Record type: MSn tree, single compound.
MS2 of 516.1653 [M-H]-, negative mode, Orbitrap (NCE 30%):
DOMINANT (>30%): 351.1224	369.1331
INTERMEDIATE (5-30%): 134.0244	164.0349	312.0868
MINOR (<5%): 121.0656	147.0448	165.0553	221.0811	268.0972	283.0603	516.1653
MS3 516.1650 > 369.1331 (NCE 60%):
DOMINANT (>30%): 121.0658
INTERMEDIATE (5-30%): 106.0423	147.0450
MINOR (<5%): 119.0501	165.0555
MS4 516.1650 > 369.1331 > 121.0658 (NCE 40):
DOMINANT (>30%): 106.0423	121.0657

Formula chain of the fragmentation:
C29H26NO8- -(C8H5NO2)-> C21H21O6- -(C13H12O5)-> C8H9O-
formula	C29H27NO8
smiles	O=C(O)CCc1cc(C(=O)c2ccc(OC3CCCC3)cc2O)ccc1OCc1ccc2c(=O)[nH]oc2c1
